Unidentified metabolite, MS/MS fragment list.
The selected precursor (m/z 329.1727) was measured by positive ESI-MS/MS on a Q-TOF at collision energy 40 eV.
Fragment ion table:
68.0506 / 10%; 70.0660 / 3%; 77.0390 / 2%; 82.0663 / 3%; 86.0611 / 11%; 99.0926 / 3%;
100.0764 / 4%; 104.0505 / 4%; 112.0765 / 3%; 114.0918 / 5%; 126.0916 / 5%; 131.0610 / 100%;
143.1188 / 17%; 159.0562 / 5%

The [M+H]+ assignment implies a neutral mass of 329.1727 - 1.0073 = 328.1654 Da.
My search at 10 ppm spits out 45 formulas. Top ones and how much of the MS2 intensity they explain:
C8H22ClFN10O +1.1 ppm, 99%
C13H21FN6O3 -1.5 ppm, 100%
C16H20N6O2 +2.0 ppm, 100%
C14H25N4O3P -3.1 ppm, 100%
C13H24N6O2S -8.3 ppm, 97%
Candidate C16H20N6O2 preferred (+2.0 ppm, RDBE 10); candidates such as C13H21FN6O3 achieve the same coverage only with more heteroatom kinds.
Fragment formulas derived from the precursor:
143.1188 C7H15N2O+, loss of C9H6N4O
131.0610 C8H7N2+, loss of C8H14N4O2
126.0916 C7H12NO+, loss of C9H9N5O
114.0918 C6H12NO+, loss of C10H9N5O
104.0505 C7H6N+, loss of C9H15N5O2
100.0764 C5H10NO+, loss of C11H11N5O; methylene-morpholinium
86.0611 C4H8NO+, loss of C12H13N5O
70.0660 C4H8N+, loss of C12H13N5O2; pyrrolinium (proline/pyrrolidine immonium)
68.0506 C4H6N+, loss of C12H15N5O2
Pieces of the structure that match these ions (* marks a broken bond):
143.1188 *N1CC2OCCN(C)C2C1
126.0916 *CC1OCCN(C)C1C*
100.0764 *C1OCCN(C)C1*
Spectrum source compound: CN1CCOC2CN(C(=O)Cc3ccc(-n4cnnn4)cc3)CC21, C16H20N6O2.
Chiral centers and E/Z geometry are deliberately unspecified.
